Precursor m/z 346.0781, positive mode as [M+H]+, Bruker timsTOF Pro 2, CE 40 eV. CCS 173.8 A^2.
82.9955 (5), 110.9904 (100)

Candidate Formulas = C17H16ClN3OS (+1.6 ppm), C14H14ClF6N (-3.1 ppm), C11H17F2NO7S (+4.2 ppm); 92 CHNOPSFCl formulas within 10 ppm
Formula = C17H16ClN3OS
Precursor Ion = C17H17ClN3OS+
Smiles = N#Cc1ccc(N2CCCN(C(=O)c3ccsc3)CC2)cc1Cl
